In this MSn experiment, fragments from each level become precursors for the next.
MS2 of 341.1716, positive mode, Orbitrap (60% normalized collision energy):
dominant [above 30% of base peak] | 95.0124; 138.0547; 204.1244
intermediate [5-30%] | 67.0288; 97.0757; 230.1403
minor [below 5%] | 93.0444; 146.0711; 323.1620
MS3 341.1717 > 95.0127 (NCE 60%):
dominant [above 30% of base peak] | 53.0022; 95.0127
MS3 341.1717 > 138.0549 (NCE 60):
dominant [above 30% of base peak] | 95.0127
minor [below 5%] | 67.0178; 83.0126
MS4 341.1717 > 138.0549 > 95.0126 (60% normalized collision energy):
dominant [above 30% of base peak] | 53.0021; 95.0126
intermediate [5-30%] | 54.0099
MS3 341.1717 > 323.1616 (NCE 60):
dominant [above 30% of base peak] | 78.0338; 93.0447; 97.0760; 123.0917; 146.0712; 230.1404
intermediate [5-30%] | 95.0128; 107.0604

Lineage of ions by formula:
C17H21N6O2+ -(C12H18N6)-> C5H3O2+
C17H21N6O2+ -(C10H13N5)-> C7H8NO2+ -(C2H5N)-> C5H3O2+
C17H21N6O2+ -(H2O)-> C17H19N6O+
{"adduct": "[M+H]+", "formula": "C17H20N6O2", "smiles": "Cc1cc(C)n(-c2cc(NCCNC(=O)c3ccco3)nc(C)n2)n1"}
